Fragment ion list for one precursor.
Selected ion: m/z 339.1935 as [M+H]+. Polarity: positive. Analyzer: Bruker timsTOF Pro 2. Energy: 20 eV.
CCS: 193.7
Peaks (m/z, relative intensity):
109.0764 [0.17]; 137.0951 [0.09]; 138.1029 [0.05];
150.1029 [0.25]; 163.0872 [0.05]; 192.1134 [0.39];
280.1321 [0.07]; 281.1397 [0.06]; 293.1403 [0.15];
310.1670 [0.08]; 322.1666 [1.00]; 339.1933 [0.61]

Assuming [M+H]+, what neutral mass results? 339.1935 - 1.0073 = 338.1862 Da.
Candidates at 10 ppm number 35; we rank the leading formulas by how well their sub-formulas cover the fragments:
C18H22N6O +2.1 ppm, 100%
C10H24ClFN10 +1.3 ppm, 73%
C10H26N8O3S +4.0 ppm, 70%
C18H22N6O is favoured by the fragmentation data (+2.1 ppm; RDBE 11).
With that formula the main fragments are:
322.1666 C18H20N5O+, loss of ammonia (H3N)
310.1670 C17H20N5O+, loss of CH3N
293.1403 C17H17N4O+, loss of CH6N2
281.1397 C16H17N4O+, loss of C2H6N2
280.1321 C16H16N4O+, loss of C2H7N2
150.1029 C8H12N3+, loss of C10H11N3O
138.1029 C7H12N3+, loss of C11H11N3O
109.0764 C6H9N2+, loss of C12H14N4O
Substructure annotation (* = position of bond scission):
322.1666 *Cc1ccc(-c2noc(C3CNCC3c3cnn(C)c3C)n2)cc1
310.1670 *c1ccc(-c2noc(C3CNCC3c3cnn(C)c3C)n2)cc1
138.1029 *NCC(*)c1cnn(C)c1C
109.0764 *C(*)c1cnn(C)c1C
The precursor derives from rac-1-(4-{5-[(3R,4S)-4-(1,5-dimethyl-1H-pyrazol-4-yl)pyrrolidin-3-yl]-1,2,4-oxadiazol-3-yl}phenyl)methanamine (C18H22N6O), SMILES Cc1c(C2CNCC2c2nc(-c3ccc(CN)cc3)no2)cnn1C.
Because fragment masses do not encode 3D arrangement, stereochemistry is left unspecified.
